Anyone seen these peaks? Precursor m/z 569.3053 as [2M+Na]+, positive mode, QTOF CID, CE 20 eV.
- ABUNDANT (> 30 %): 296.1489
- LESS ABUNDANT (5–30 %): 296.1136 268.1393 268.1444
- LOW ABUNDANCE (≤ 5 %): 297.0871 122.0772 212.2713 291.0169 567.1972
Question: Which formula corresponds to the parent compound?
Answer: C14H19N5O
Question: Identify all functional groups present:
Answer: amide, benzene ring
Question: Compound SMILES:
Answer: CCC(C)(C)NC(=O)Cn1nnc(-c2ccccc2)n1
